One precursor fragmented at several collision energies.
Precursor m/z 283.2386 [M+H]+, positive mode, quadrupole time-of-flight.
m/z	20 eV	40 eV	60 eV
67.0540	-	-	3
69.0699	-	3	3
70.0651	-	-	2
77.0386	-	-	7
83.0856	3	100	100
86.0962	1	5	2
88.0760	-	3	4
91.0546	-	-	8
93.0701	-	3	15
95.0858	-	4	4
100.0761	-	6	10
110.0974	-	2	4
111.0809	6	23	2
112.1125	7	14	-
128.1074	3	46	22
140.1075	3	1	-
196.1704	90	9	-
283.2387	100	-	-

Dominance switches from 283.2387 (C16H31N2O2+) to 83.0856 (C6H11+) across the collision energy range.
Fragment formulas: 196.1704 C12H22NO+; 128.1074 C7H14NO+; 112.1125 C7H14N+; 111.0809 C7H11O+; 100.0761 C5H10NO+; 93.0701 C7H9+; 83.0856 C6H11+. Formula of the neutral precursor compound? C16H30N2O2. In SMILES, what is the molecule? O1CCN(C(CNC(=O)C2CCCCC2)C(C)C)CC1.
